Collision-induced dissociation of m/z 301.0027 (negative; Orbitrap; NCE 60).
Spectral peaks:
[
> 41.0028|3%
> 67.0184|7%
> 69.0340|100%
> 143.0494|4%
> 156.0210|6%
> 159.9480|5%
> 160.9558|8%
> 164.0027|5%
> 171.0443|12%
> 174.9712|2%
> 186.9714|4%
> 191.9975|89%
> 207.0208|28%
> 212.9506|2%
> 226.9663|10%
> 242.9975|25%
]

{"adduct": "[M-H]-", "formula": "C13H12Cl2O4", "class": "Benzenoids > Benzene and substituted derivatives > Phenoxyacetic acid derivatives", "smiles": "C=C(CC)C(=O)c1ccc(OCC(=O)O)c(Cl)c1Cl", "name": "Ethacrynic acid"}
